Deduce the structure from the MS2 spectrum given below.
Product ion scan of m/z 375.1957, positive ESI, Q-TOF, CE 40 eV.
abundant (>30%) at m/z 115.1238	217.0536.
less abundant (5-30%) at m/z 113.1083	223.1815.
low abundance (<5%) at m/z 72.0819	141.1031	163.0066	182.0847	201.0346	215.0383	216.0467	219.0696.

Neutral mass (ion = [M+H]+): 375.1957 - 1.0073 = 374.1884 Da.
Taking C20H27ClN4O from the 70 candidates at 10 ppm (+2.9 ppm error, RDBE 9).
Key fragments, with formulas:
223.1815 C13H23N2O+, loss of C7H5ClN2
219.0696 C12H12ClN2+, loss of C8H16N2O
217.0536 C12H10ClN2+, loss of C8H18N2O
182.0847 C12H10N2+, loss of C8H18ClN2O
163.0066 C8H4ClN2+, loss of C12H24N2O
115.1238 C6H15N2+, loss of C14H13ClN2O
113.1083 C6H13N2+, loss of C14H15ClN2O
Structural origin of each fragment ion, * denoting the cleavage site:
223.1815 *CCC(CC*)CC(=O)N1CCN(CC)CC1
219.0696 *C1CCN(c2c(Cl)cccc2C#N)CC1
217.0536 *C1CCN(c2c(Cl)cccc2C#N)CC1
182.0847 *c1cccc(C#N)c1N1CCC(*)CC1
Structure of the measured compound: 3-chloro-2-{4-[2-(4-ethylpiperazin-1-yl)-2-oxoethyl]piperidin-1-yl}benzonitrile, C20H27ClN4O, CCN1CCN(C(=O)CC2CCN(c3c(Cl)cccc3C#N)CC2)CC1.
